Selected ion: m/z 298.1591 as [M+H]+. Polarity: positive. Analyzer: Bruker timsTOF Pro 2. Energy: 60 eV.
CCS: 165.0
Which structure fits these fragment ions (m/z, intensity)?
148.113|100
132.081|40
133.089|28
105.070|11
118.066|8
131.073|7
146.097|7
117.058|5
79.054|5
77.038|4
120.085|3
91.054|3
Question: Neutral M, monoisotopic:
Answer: 297.1511
Question: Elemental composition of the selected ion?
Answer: C14H24N3O2S+
Question: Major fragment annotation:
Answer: 148.113 C10H14N+, 133.089 C9H11N+, 132.081 C9H10N+
Question: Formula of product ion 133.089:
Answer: C9H11N+
Question: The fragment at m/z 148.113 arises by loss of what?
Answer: C4H10N2O2S
Question: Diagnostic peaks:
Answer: 77.038 = phenyl
Question: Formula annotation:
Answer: C14H23N3O2S
Question: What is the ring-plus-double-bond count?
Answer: 5
Question: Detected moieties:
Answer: aniline nitrogen; sulfonamide; benzene ring; piperazine
Question: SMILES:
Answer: Cc1ccc(N2CCN(S(=O)(=O)N(C)C)CC2)c(C)c1
